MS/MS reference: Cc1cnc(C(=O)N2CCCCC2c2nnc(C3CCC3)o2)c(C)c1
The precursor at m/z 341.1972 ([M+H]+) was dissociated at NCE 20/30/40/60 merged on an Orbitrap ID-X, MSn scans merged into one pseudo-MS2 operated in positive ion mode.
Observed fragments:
Intense (> 30 %): 124.0756, 217.1336. Moderate (5–30 %): 51.0229, 77.0385, 79.0542, 95.0491, 106.0651, 152.0705. Faint (≤ 5 %): 53.0386, 66.0463, 105.0447, 134.0600, 204.1132, 341.1964.
